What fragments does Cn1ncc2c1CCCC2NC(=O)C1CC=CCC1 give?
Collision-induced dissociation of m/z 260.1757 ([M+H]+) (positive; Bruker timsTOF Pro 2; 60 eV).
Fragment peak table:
Strong (above 30% of base peak): 77.0394 [C6H5+], 93.0579 [C6H7N+], 94.0657 [C6H8N+], 95.0610 [C5H7N2+], 119.0611 [C7H7N2+], 120.0688 [C7H8N2+], 135.0922 [C8H11N2+]
Medium (5-30%): 79.0549 [C6H7+], 80.0501 [C5H6N+], 81.0706 [C6H9+], 91.0548 [C7H7+], 92.0503 [C6H6N+], 105.0452 [C6H5N2+], 106.0655 [C7H8N+], 107.0736 [C7H9N+], 108.0815 [C7H10N+], 109.0761 [C6H9N2+], 117.0578 [C8H7N+], 118.0659 [C8H8N+], 133.0768 [C8H9N2+]
CCS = 166.5
